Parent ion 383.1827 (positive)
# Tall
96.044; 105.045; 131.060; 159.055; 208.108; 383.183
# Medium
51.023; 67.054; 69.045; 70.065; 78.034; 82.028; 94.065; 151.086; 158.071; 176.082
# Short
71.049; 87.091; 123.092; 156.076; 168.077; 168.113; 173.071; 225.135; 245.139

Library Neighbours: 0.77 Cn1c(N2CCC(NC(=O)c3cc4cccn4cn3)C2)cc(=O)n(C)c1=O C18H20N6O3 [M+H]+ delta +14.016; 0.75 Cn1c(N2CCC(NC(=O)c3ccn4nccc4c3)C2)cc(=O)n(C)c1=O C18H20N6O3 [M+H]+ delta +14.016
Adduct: [M+H]+
Neutral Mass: 382.1753
Formula: C19H22N6O3
Fragments: 208.108 C10H14N3O2+; 159.055 C9H7N2O+; 131.060 C8H7N2+
Smiles: Cn1c(N2CCC(NC(=O)Cc3cn4ccccc4n3)C2)cc(=O)n(C)c1=O
Instrument: Orbitrap ID-X, MSn scans merged into one pseudo-MS2
Collision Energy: stepped or merged NCE 20/40/45/60
